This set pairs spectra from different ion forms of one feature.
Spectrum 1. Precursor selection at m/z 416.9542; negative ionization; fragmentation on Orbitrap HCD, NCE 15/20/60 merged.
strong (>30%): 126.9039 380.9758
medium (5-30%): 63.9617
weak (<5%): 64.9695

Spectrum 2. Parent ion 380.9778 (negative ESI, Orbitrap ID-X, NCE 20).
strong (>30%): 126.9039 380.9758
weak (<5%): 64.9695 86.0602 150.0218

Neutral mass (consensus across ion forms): 381.9848 from 416.9542 as [M+Cl]-; 381.9851 from 380.9778 as [M-H]-
Question: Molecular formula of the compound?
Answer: C11H15IN2O3S
Question: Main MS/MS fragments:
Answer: from the [M+Cl]- precursor, 380.9758 C11H14IN2O3S-
Question: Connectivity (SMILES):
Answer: O=S(=O)(NCc1cccc(I)c1)N1CCOCC1
